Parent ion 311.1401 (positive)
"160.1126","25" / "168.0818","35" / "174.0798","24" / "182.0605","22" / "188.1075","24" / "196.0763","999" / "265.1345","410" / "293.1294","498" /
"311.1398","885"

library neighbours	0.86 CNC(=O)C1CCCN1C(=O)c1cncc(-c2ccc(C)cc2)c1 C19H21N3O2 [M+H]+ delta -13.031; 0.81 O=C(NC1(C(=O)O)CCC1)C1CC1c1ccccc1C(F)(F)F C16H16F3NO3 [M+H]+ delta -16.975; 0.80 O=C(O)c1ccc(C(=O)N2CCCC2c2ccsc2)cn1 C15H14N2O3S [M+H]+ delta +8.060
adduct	[M+H]+
formula	C18H18N2O3
fragments	293.1294 C18H17N2O2+; 265.1345 C17H17N2O+; 168.0818 C12H10N+
smiles	O=C(O)c1ccc(C(=O)N2CCCC2Cc2ccccc2)cn1
instrument	Bruker timsTOF Pro 2
collision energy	20 eV
ccs	169.4
